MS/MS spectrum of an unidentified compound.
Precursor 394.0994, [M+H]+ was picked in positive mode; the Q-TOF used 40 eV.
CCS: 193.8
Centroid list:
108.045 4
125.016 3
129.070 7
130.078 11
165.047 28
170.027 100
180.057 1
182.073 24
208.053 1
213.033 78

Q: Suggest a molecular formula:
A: C18H20ClN3O3S
Q: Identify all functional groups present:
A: sulfone; urea; benzene ring; pyridine; pyrrolidine; aryl chloride
Q: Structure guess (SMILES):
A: CS(=O)(=O)c1cccnc1CNC(=O)N1CCC(c2cccc(Cl)c2)C1
